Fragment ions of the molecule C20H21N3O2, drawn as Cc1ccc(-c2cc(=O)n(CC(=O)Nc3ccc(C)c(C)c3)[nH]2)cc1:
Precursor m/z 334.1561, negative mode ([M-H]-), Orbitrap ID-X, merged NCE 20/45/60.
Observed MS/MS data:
96.0085:23 120.0812:40 172.0634:4 175.0869:13 185.0712:52 187.0868:10 213.0661:9 334.1549:100
